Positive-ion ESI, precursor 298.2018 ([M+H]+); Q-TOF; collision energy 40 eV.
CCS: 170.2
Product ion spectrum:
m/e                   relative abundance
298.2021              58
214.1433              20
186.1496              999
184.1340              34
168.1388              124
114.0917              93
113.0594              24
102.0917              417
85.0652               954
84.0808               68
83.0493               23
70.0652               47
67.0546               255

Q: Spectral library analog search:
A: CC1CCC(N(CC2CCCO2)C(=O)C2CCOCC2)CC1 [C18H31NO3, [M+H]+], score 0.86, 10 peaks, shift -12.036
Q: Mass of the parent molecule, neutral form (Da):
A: 297.1940
Q: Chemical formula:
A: C16H27NO4
Q: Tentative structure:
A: O=C(C1CCOCC1)N(CC1CCCO1)CC1CCCO1
